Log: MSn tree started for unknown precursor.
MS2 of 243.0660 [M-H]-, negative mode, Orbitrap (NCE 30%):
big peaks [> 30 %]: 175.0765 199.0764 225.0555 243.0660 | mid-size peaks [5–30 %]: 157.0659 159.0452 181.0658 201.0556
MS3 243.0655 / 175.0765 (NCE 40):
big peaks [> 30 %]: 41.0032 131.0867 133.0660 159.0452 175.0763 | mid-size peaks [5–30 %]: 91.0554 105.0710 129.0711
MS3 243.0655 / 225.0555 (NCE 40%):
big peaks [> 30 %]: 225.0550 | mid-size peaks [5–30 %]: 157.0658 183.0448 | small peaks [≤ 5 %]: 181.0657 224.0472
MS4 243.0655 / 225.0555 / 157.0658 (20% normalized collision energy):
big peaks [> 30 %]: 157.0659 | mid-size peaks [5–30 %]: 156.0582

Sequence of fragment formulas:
C14H11O4-, minus H2O gives C14H9O3-
Based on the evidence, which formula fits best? C14H12O4. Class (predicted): Phenylpropanoids and polyketides > Stilbenes. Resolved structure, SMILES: Oc1cc(O)cc(C=Cc2ccc(O)cc2O)c1. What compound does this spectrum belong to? Oxyresveratrol. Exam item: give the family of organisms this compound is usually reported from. Moraceae.
